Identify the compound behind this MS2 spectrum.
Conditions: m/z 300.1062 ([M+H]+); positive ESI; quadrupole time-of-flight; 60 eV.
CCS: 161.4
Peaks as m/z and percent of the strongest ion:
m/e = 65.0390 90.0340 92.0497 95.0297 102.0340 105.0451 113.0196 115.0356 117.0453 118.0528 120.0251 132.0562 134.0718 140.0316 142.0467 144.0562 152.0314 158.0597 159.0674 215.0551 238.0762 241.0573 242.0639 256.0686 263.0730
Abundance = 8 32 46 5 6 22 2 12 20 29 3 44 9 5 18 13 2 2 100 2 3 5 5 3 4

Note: [M+H]+ assumed; M = 300.1062 - 1.0073 = 299.0989 Da.
Only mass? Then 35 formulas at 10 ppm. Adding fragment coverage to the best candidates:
C12H12F3N5O -1.6 ppm, 98%
C15H11F2N5 +2.2 ppm, 99%
C10H14FN7OS +8.2 ppm, 99%
Rather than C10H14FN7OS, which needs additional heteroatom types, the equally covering C15H11F2N5 is selected (+2.2 ppm, RDBE 12).
Fragment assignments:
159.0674 C8H7N4+, loss of C7H5F2N
144.0562 C8H6N3+, loss of C7H6F2N2
142.0467 C7H6F2N+, loss of C8H6N4
117.0453 C7H5N2+, loss of C8H7F2N3
115.0356 C6H5F2+, loss of C9H7N5
Substructure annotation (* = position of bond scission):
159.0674 *C(N)=Nc1nc2ccccc2n1*
142.0467 *NC(*)c1ccc(F)cc1F
117.0453 *c1nc2ccccc2n1*
115.0356 *c1ccc(F)cc1F
Answer: 13-(2,4-difluorophenyl)-1,8,10,12-tetraazatricyclo[7.4.0.0,2,7]trideca-2,4,6,8,10-pentaen-11-amine; C15H11F2N5; NC1=Nc2nc3ccccc3n2C(c2ccc(F)cc2F)N1
